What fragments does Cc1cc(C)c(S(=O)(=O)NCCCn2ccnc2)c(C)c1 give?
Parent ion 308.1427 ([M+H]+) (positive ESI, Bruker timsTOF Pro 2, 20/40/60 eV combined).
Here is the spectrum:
308.1433 -> 952 = C15H22N3O2S+ | 240.1052 -> 100 = C12H18NO2S+ | 183.0478 -> 149 = C9H11O2S+ | 119.0858 -> 1000 = C9H11+ | 117.0701 -> 67 = C9H9+ | 104.0620 -> 53 = C8H8+ | 91.0546 -> 256 | 68.0372 -> 60 = C3H4N2+
CCS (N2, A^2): 171.2
